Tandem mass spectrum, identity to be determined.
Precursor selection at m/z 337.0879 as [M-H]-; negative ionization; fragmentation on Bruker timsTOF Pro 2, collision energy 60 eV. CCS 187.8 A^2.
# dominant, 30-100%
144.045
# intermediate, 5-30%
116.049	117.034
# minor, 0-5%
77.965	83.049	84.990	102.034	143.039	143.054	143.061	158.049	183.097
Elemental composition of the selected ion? C15H17N2O5S-. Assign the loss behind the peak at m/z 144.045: C6H11NO4S. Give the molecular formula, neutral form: C15H18N2O5S. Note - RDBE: 8. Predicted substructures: ester, methoxy, sulfonamide, benzene ring. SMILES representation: COC(=O)C(NS(=O)(=O)c1cnc(-c2ccccc2)o1)C(C)C.
